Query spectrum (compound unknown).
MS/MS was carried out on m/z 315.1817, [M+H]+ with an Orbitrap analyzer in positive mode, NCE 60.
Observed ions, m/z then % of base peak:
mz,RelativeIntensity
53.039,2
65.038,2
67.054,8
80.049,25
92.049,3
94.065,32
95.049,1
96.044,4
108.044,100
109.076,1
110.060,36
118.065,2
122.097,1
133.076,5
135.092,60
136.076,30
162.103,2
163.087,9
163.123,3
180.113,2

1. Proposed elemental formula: C17H22N4O2
2. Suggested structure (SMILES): CCOc1ncccc1CNC(=O)C1CCc2nc(C)[nH]c2C1
